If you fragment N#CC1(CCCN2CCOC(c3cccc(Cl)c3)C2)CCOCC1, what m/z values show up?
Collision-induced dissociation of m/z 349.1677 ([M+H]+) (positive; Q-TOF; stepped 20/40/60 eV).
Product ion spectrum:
+++ (above 30% of base peak) at m/z 349.1694 [C19H26ClN2O2+].
++ (5-30%) at m/z 122.0968 [C8H12N+], 130.0658 [C9H8N+], 166.0423 [C9H9ClN+], 197.0607, 198.0684 [C10H13ClNO+].
+ (below 5%) at m/z 131.0731 [C9H9N+], 154.0423 [C8H9ClN+].
